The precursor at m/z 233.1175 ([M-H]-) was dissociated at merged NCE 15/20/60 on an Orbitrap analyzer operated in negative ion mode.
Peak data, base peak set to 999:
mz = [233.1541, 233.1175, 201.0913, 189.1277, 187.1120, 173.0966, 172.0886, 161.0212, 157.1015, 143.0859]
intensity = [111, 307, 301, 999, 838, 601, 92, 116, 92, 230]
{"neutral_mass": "234.1256", "fragments": "189.1277 C13H17O-; 187.1120 C13H15O-; 173.0966 C12H13O-", "formula": "C14H18O3", "groups": "carboxylic acid; benzene ring", "smiles": "O=C(O)C1(c2ccc(C)c(C)c2)CCOCC1"}
